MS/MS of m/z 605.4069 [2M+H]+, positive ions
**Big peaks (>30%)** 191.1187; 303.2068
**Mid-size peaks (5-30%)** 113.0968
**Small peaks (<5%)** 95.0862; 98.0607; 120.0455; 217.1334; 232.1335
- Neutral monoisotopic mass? 302.1994
- Determine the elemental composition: C18H26N2O2
- What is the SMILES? C1COCCC1C(C)Nc1cccc(C(=O)N2CCCC2)c1
- Instrument: Bruker timsTOF Pro 2
- Which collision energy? 20/40/60 eV combined
- Collision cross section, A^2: 248.3
